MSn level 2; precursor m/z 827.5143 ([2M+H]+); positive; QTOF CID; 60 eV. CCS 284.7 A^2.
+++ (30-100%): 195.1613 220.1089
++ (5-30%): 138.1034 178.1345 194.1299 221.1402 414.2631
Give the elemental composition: C21H31N7O2. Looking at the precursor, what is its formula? C42H63N14O4+. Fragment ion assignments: 221.1402 C11H17N4O+, 220.1089 C11H14N3O2+, 195.1613 C10H19N4+, 178.1345 C10H16N3+, 138.1034 C7H12N3+. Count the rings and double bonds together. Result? 10. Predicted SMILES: CCC(NC(=O)Nc1ccc(N2CCOCC2)nc1C)c1nnc2n1CCCCC2.
